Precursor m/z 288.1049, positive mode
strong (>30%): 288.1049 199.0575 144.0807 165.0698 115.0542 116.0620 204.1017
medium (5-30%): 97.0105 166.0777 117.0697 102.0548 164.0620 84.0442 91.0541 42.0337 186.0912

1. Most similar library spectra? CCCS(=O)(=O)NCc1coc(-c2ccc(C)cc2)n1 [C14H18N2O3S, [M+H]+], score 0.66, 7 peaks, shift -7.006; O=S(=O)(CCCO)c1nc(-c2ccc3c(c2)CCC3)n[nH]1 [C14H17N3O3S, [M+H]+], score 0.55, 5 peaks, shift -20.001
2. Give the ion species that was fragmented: [M+H]+
3. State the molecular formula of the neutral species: C16H17NO2S
4. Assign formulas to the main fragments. 199.0575 C13H11S+; 144.0807 C10H10N+; 115.0542 C9H7+
5. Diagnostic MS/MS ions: 91.0541 = benzyl/tropylium
6. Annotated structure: O=C(O)CCN1CCc2ccccc2C1c1cccs1
7. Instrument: Orbitrap ID-X, MSn scans merged into one pseudo-MS2
8. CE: stepped or merged NCE 20/30/40/60
